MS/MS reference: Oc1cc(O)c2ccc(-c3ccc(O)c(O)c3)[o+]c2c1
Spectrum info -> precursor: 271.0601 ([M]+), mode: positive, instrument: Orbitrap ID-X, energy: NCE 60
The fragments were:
1) 271.0601/1000 "C15H11O5+"
2) 187.0390/336
3) 141.0698/309
4) 197.0597/282
5) 225.0547/229 "C14H9O3+"
6) 68.9970/207
7) 173.0598/188
8) 169.0648/183
9) 115.0541/148
10) 253.0496/140 "C15H9O4+"
11) 137.0233/126
12) 155.0489/120
